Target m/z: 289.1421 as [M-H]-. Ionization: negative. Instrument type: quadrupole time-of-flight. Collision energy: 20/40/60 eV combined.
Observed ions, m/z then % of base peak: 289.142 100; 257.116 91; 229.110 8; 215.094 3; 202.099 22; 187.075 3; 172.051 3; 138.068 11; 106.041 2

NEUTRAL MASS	290.1491
NEUTRAL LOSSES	CH4O (methanol) to 257.116
FORMULA	C13H18N6O2
GROUPS	methoxy, pyrrolidine, pyrimidine
NAME	2-methoxy-4-[(3S,4S)-3-methoxy-4-(1H-1,2,3-triazol-4-yl)pyrrolidin-1-yl]-6-methylpyrimidine
SMILES	COc1nc(C)cc(N2CC(OC)C(c3c[nH]nn3)C2)n1
